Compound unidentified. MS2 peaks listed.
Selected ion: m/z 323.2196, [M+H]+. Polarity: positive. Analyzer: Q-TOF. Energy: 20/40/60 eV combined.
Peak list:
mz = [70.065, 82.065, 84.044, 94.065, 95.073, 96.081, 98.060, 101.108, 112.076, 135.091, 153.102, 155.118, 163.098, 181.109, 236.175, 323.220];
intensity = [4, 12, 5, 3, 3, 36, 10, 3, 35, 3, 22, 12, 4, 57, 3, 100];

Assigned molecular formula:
C15H26N6O2
What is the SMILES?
CN1CCN(C(=O)CCN2CCC(O)(Cn3ccnn3)C2)CC1
